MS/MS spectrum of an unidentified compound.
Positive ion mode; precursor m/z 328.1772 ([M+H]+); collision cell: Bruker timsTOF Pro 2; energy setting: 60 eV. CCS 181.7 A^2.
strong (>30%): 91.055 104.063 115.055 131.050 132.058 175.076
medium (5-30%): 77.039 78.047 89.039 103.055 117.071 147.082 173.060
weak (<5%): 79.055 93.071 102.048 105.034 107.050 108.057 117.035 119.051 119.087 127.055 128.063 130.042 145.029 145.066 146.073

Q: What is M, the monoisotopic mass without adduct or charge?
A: 327.1695
Q: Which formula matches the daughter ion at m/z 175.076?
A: C11H11O2+
Q: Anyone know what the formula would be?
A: C17H21N5O2
Q: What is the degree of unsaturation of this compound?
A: 10
Q: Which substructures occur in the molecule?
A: amide; methoxy; benzene ring; piperidine
Q: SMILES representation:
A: n1nn[nH]c1C1CCCN(C(=O)c2ccc(OC)c(C3CC3)c2)C1
Q: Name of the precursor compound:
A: 1-(3-cyclopropyl-4-methoxybenzoyl)-3-(1H-1,2,3,4-tetrazol-5-yl)piperidine
